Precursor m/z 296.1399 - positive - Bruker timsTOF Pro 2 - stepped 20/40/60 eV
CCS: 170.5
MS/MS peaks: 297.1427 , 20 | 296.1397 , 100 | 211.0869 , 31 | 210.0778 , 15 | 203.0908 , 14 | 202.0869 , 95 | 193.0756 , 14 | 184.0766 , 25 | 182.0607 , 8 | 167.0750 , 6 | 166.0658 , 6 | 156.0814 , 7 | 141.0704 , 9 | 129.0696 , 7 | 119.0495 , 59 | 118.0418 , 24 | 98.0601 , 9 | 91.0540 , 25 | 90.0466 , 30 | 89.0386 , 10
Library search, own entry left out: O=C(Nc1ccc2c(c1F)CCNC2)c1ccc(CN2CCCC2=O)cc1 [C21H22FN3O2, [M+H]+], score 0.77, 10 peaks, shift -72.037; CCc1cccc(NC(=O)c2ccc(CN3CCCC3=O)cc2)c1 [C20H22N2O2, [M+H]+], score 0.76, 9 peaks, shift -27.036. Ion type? [M+H]+. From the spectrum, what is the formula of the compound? C17H17N3O2. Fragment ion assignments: 211.0869 C13H11N2O+, 210.0778 C13H10N2O+, 202.0869 C12H12NO2+, 193.0756 C13H9N2+, 184.0766 C12H10NO+, 119.0495 C8H7O+, 91.0540 C7H7+, 90.0466 C7H6+. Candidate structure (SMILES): O=C(Nc1cccnc1)c1cccc(CN2CCCC2=O)c1.
